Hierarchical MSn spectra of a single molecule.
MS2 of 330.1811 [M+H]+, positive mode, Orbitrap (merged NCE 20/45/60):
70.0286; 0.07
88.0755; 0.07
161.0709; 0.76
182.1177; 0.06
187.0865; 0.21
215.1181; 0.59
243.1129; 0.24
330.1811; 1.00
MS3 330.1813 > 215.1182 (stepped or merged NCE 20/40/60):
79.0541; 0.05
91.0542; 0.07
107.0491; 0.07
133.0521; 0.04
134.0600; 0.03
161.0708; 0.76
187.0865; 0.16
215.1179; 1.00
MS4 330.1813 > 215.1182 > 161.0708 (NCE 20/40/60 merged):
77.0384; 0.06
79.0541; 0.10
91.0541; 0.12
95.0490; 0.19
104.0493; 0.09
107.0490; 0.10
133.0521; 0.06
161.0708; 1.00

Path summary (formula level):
C18H24N3O3+ -(C5H9NO2)-> C13H15N2O+ -(C4H6)-> C9H9N2O+
formula	C18H23N3O3
smiles	Cc1ccc2oc(N3CCC(C(=O)N4CCOCC4)CC3)nc2c1
